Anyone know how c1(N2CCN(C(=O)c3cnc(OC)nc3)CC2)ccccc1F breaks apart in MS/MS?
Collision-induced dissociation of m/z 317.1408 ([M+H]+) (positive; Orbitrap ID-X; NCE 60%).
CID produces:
42.034 (23)
54.034 (10)
55.018 (30)
56.049 (12)
82.028 (13)
96.008 (60)
96.044 (16)
100.039 (42)
110.060 (3)
122.040 (7)
124.055 (7)
137.034 (100)
139.050 (41)
150.071 (9)
151.067 (2)
178.090 (2)
179.098 (6)
215.098 (2)
243.093 (4)
